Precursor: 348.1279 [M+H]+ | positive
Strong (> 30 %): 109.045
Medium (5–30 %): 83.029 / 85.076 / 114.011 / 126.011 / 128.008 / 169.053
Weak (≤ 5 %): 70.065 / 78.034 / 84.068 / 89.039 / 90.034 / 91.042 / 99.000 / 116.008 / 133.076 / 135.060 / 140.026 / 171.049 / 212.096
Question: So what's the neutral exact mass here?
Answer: 347.1201
Question: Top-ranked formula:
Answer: C18H19ClFN3O
Question: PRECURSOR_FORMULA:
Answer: C18H20ClFN3O+
Question: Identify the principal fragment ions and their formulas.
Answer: 169.053 C8H10ClN2+, 126.011 C6H5ClN+, 114.011 C5H5ClN+, 109.045 C7H6F+, 90.034 C6H4N+, 85.076 C4H9N2+
Question: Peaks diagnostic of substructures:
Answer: 109.045 = fluorobenzyl
Question: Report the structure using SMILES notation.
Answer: O=C(Cc1cccc(F)c1)N1CCN(Cc2ccncc2Cl)CC1
Question: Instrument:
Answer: Bruker timsTOF Pro 2
Question: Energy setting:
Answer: 60 eV
Question: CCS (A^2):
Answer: 178.4
